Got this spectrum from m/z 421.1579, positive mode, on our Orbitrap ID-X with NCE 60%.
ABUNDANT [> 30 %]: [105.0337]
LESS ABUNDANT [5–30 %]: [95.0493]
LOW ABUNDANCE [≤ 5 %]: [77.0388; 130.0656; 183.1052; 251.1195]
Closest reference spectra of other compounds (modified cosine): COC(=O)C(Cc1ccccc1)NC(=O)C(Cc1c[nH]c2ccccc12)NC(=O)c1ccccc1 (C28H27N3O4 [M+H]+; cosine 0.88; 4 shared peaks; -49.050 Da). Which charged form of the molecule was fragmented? [M+H]+. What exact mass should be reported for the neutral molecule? 420.1508. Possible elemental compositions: C16H20N8O6 (+0.1 ppm), C24H24N2O3S (-0.3 ppm), C17H34Cl2O5S (+0.5 ppm), C24H22ClFN4 (-2.6 ppm), C12H28N4O10S (-4.7 ppm); 96 CHNOPSFCl formulas within 5 ppm. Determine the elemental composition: C24H24N2O3S. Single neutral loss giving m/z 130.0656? C15H17NO3S. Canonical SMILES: Cc1ccc(C)c(S(=O)(=O)Nc2ccc3c(c2)CCCN3C(=O)c2ccccc2)c1.
